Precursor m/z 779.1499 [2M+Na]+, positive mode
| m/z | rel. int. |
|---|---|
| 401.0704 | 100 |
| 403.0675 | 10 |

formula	C18H19ClN2O3S
instrument	Bruker timsTOF Pro 2
collision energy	20 eV
ccs	255.8
